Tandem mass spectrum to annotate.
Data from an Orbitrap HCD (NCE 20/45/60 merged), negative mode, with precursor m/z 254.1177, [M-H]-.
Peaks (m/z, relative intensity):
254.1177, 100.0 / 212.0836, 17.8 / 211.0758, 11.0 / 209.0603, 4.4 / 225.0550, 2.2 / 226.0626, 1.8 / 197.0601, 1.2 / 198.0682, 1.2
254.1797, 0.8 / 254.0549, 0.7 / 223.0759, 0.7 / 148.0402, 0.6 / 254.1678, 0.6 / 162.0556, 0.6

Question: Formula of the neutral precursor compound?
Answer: C16H17NO2
Question: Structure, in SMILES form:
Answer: Oc1cc2c(cc1O)C(c1ccccc1)CNCC2
